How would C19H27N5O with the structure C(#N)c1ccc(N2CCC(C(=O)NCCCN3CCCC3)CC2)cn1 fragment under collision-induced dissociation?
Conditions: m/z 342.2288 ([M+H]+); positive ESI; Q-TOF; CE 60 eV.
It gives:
130.0407: 41
132.0566: 42
158.0719: 31
184.0879: 24
186.1032: 100
196.0878: 93
213.1140: 36
214.0985: 31
CCS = 180.3
